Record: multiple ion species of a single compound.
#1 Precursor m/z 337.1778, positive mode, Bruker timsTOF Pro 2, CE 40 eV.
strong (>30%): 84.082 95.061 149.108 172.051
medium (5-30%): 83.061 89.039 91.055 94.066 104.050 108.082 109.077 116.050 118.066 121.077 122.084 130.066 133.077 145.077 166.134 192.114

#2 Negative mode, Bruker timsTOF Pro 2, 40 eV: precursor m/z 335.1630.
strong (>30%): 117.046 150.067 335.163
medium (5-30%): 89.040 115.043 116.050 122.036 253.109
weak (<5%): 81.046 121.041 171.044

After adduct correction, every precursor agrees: 336.1705 from 337.1778 as [M+H]+, 336.1703 from 335.1630 as [M-H]-.
Question: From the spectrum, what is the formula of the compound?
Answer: C18H20N6O
Question: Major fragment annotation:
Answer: from the [M-H]- precursor, 150.067 C7H8N3O-, 122.036 C5H4N3O-, 117.046 C7H5N2-, 116.050 C8H6N-, 115.043 C8H5N-
Question: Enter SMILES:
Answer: Cn1nccc1C1CCCCN1C(=O)c1nn[nH]c1-c1ccccc1
